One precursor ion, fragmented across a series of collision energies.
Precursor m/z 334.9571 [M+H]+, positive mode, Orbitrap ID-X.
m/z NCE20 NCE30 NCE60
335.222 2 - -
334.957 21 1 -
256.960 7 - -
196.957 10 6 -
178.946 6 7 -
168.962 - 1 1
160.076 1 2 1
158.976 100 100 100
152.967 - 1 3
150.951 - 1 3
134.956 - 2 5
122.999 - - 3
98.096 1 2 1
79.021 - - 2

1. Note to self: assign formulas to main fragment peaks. 158.976 C7H5Cl2+
2. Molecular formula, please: C12H9Cl3N2OS
3. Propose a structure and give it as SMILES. O=C(CCl)N=c1sccn1Cc1ccc(Cl)cc1Cl
